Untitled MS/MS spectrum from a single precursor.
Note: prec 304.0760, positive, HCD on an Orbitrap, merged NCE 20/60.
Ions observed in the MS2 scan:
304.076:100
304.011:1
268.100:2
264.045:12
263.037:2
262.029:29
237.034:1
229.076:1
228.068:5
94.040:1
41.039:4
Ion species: [M+H]+
Formula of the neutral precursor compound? C14H11ClFN5
Please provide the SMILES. Fc1ccc(Nc2ncnc3c2ncn3C2CC2)cc1Cl
Assigned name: N-(3-chloro-4-fluorophenyl)-9-cyclopropyl-9H-purin-6-amine
